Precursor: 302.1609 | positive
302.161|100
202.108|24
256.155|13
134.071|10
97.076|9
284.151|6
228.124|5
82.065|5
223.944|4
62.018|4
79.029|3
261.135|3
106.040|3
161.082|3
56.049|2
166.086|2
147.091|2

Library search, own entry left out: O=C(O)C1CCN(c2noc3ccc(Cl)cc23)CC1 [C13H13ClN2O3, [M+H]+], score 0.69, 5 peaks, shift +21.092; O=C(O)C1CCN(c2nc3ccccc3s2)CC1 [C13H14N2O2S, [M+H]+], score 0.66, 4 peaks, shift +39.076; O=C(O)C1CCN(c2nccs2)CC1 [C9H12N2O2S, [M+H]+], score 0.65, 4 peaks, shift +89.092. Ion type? [M+H]+. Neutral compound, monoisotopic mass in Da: 301.1539. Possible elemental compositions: C11H24FNO7 (-0.2 ppm), C15H27NOS2 (+0.7 ppm), C15H19N5O2 (-0.8 ppm); 12 CHNOPSFCl formulas within 5 ppm. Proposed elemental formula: C15H19N5O2. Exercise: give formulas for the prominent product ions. 284.151 C15H18N5O+, 256.155 C14H18N5+, 202.108 C10H12N5+, 134.071 C7H8N3+, 97.076 C5H9N2+. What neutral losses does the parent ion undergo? H2O (water) to 284.151, CH2O2 (formic acid (or H2O + CO)) to 256.155. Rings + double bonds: 9. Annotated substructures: carboxylic acid; piperidine; pyrazole. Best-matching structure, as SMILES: Cc1cc(C)n(-c2ccc(N3CCCC(C(=O)O)C3)nn2)n1. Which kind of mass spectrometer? Orbitrap ID-X. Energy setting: NCE 20/45/60 merged.
